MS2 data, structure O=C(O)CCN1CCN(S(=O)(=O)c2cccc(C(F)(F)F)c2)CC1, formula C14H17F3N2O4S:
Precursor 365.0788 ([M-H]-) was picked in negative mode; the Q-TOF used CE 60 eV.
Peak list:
#Peak m/z  relative abundance  annotation
145.0267  999  C7H4F3-
160.0373  150
160.0412  122
161.0281  28
208.9893  465  C7H4F3O2S-
223.9976  79
CCS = 182.8
